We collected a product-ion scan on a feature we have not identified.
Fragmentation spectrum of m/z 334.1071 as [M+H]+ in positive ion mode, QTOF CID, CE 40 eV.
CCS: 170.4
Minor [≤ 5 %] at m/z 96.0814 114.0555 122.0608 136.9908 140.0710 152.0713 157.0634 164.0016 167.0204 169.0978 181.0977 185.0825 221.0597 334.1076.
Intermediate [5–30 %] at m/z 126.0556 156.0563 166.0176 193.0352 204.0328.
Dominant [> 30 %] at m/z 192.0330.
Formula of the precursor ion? C15H17ClN5O2+
Elemental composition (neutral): C15H16ClN5O2
functional_groups: amide, lactam, aniline nitrogen, nitrile, pyridine, aryl chloride
Canonical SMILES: C1C(C(=O)NC)CC(=O)N1C1CN(c2ncc(C#N)cc2Cl)C1
